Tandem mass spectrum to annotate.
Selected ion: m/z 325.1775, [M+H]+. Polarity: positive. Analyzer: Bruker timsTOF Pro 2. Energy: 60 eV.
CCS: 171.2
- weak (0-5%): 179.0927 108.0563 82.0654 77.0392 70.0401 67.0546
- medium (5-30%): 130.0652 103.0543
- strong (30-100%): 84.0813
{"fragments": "130.0652 C9H8N+, 103.0543 C8H7+, 84.0813 C5H10N+, 82.0654 C5H8N+, 67.0546 C5H7+", "diagnostic_ions": "84.0813 = tetrahydropyridinium (piperidine type)", "formula": "C17H20N6O", "groups": "nitrile, urea, benzene ring, piperidine", "smiles": "C(=O)(NCCc1cccc(C#N)c1)N1CCCC(n2cncn2)C1", "name": "N-[2-(3-cyanophenyl)ethyl]-3-(1H-1,2,4-triazol-1-yl)piperidine-1-carboxamide"}
